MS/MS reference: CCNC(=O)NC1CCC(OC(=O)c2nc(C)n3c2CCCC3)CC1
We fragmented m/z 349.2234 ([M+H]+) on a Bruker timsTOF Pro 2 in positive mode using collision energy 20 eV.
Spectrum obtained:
98.0967  3 "C6H12N+"
163.0869  16 "C9H11N2O+"
169.1340  100 "C9H17N2O+"
181.0975  65 "C9H13N2O2+"
349.2238  21 "C18H29N4O3+"
Collision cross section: 185.7
